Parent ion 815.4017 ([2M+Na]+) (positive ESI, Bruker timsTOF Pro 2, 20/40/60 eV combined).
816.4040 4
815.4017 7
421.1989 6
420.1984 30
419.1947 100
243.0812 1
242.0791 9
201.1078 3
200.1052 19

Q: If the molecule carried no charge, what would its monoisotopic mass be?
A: 396.2049
Q: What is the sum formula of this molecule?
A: C23H28N2O4
Q: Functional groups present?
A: carboxylic acid, alcohol, urea, benzene ring, pyrrolidine
Q: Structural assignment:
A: O=C(O)CCC(Cc1ccccc1)NC(=O)N1CCC(CO)(c2ccccc2)C1
